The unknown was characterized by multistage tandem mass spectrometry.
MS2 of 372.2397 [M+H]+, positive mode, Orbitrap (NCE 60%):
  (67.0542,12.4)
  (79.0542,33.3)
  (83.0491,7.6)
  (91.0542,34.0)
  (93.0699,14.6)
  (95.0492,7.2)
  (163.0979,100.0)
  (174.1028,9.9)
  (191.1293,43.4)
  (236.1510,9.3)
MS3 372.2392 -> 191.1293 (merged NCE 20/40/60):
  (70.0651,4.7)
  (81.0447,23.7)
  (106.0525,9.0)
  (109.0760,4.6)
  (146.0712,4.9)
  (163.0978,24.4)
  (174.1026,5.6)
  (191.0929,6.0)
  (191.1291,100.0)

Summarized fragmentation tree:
C20H30N5O2+ -(C10H15NO2)-> C10H15N4+
Question: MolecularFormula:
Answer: C20H29N5O2
Question: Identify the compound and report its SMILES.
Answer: Cc1nc(C(=O)N2CC=CCC23CCOCC3)nc(N2CCC(N)C2)c1C
